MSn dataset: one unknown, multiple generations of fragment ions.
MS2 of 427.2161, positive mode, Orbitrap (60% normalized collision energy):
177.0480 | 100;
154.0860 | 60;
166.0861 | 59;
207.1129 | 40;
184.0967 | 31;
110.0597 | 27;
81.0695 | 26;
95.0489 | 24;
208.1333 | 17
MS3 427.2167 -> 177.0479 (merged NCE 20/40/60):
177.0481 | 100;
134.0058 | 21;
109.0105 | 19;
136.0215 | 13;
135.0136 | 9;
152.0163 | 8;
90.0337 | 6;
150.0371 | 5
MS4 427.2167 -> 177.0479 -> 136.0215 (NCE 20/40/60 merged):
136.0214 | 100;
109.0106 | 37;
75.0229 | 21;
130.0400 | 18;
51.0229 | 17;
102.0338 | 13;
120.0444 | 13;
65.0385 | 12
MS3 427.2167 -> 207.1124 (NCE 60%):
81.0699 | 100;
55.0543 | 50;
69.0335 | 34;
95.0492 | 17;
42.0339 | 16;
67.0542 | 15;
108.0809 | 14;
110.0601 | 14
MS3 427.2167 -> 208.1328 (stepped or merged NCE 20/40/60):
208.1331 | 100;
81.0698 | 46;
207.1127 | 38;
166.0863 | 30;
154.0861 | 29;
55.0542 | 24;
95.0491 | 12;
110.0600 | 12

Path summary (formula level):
C23H31N4O2S+ -(C14H22N2O2)-> C9H9N2S+ -(C2H3N)-> C7H6NS+
C23H31N4O2S+ -(C12H16N2S)-> C11H15N2O2+
C23H31N4O2S+ -(C11H13N3S)-> C12H18NO2+
Q: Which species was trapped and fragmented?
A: [M+H]+
Q: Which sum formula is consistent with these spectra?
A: C23H30N4O2S
Q: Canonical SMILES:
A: O=C1C2CCCCC2C(=O)N1CCCCN1CCN(c2nsc3ccccc23)CC1
Q: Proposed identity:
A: Perospirone
